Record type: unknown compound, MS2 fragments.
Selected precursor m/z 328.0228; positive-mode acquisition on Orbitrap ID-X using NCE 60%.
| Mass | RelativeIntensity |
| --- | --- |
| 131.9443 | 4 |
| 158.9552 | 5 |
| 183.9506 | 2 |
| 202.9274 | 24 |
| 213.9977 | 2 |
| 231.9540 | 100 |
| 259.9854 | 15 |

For [M+H]+ the neutral molecule weighs 328.0228 - 1.0073 = 327.0155.
Allowing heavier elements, C11H14BrN5S fits at +0.6 ppm (RDBE 7).
Peak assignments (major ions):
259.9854 C8H11BrN3S+, loss of C3H4N2
231.9540 C6H7BrN3S+, loss of C5H8N2
202.9274 C5H4BrN2S+, loss of C6H11N3
158.9552 C4H4BrN2+, loss of C7H11N3S
Pretty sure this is CSc1ncc(Br)c(NCCCn2ccnc2)n1 - formula checks out as C11H14BrN5S.
